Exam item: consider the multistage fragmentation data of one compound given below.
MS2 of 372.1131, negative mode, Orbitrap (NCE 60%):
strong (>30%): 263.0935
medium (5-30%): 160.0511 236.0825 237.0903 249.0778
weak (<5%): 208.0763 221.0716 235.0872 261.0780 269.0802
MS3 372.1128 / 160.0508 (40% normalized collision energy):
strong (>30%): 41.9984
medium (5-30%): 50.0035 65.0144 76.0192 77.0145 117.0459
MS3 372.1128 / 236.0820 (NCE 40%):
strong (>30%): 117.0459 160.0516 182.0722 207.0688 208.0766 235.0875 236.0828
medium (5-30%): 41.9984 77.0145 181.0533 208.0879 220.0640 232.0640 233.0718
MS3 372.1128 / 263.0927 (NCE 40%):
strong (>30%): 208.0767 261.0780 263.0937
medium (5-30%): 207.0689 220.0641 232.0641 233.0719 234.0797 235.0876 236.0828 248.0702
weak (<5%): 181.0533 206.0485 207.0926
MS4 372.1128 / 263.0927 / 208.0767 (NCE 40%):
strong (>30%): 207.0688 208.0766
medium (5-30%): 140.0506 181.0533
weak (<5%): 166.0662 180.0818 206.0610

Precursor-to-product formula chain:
C17H18N5O3S-, minus C2H7NO2S gives C15H11N4O-
ADDUCT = [M-H]-
FORMULA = C17H19N5O3S
SMILES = CN(C)S(=O)(=O)N1CCc2c(nc3cc(-c4ccccc4)[nH]n3c2=O)C1
NAME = N~6~,N~6~-DIMETHYL-9-OXO-2-PHENYL-5,7,8,9-TETRAHYDROPYRAZOLO[1,5-A]PYRIDO[3,4-D]PYRIMIDINE-6(1H)-SULFONAMIDE
